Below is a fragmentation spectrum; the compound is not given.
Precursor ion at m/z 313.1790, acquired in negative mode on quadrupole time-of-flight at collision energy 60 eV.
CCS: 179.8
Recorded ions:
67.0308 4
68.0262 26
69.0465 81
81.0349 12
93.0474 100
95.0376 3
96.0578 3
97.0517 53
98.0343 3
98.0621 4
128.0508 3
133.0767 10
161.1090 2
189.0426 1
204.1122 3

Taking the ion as [M-H]-, the neutral mass is 313.1790 + 1.0073 = 314.1863 Da.
Mass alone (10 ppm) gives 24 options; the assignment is C16H22N6O, error +2.4 ppm, RDBE 9.
Fragment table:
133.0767 C8H9N2-, loss of C8H12N4O
97.0517 C3H5N4-, loss of C13H16N2O
93.0474 C5H5N2-, loss of C11H16N4O
81.0349 C5H5O-, loss of C11H16N6
68.0262 C2H2N3-, loss of C14H19N3O
Matched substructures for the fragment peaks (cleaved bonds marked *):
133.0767 *C(C)CN(*)c1ccccn1
97.0517 *NCc1ncnn1*
93.0474 *N(*)c1ccccn1
68.0262 *c1ncnn1*
Compound: CCn1ncnc1CNC(=O)C1CN(c2ccccn2)CC1C; Formula: C16H22N6O
